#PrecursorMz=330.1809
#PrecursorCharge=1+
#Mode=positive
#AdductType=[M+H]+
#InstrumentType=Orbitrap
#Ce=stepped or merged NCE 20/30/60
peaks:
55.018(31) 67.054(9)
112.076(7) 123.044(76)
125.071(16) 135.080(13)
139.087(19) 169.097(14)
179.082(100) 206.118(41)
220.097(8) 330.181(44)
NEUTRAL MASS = 329.1739
PRECURSOR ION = C18H24N3O3+
FRAGMENTS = 179.082 C9H11N2O2+, 139.087 C7H11N2O+, 135.080 C9H11O+, 125.071 C6H9N2O+, 55.018 C3H3O+
FORMULA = C18H23N3O3
RDBE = 9
GROUPS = amide, methoxy, benzene ring, pyrimidine
SMILES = COc1cccc(CCNC(=O)Cn2cnc(C(C)C)cc2=O)c1
